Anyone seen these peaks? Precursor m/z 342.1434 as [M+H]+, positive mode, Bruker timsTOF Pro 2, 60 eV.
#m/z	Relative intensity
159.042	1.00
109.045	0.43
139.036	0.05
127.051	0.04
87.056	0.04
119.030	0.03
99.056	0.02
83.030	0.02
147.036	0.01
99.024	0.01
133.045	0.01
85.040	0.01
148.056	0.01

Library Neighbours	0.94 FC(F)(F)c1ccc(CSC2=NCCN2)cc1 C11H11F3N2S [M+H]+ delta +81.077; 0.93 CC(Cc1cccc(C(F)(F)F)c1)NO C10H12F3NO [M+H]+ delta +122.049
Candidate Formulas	C11H24N3O7P (+2.7 ppm), C16H18F3N3O2 (+3.0 ppm), C9H21FN7O4P (-4.5 ppm); 55 CHNOPSFCl formulas within 10 ppm
Formula	C16H18F3N3O2
Precursor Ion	C16H19F3N3O2+
Fragments	159.042 C8H6F3+, 127.051 C5H7N2O2+, 87.056 C3H7N2O+
Smiles	O=C(CN(Cc1ccccc1C(F)(F)F)C1CC1)N1CCNC1=O
